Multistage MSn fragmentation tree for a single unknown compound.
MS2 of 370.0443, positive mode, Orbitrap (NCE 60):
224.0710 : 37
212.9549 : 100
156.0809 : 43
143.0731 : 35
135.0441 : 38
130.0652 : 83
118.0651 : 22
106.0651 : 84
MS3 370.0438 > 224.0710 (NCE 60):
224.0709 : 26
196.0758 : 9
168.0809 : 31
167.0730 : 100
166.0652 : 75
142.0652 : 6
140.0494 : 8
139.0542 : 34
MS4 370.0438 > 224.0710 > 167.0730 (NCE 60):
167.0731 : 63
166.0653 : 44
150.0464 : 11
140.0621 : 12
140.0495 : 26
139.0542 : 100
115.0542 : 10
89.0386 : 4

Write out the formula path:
C19H17BrNO2+ -(C5H7Br)-> C14H10NO2+ -(C2HO2)-> C12H9N+
Adduct	[M+H]+
Formula	C19H16BrNO2
Class	Organoheterocyclic compounds > Quinolines and derivatives > Hydroquinolines
Smiles	Brc1cc2c(cc1C1Nc3ccccc3C3C=CCC31)OCO2
